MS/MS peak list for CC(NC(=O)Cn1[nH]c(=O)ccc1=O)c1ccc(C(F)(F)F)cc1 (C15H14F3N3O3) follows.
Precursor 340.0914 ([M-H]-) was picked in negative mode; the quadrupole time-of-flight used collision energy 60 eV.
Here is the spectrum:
82.0060:3 83.0141:4 96.0073:4 96.0103:4 97.0285:6 110.0093:4 110.0143:12 111.0208:100 145.0269:51[C7H4F3-]
Ion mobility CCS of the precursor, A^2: 177.6
